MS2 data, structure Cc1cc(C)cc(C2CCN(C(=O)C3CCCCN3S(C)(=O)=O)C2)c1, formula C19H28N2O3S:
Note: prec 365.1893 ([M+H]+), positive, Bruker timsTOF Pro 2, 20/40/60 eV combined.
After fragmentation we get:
365.190 34
282.116 12
204.139 7
176.144 11
164.056 5
162.059 100
159.118 6
84.081 46
83.073 3
CCS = 190.4
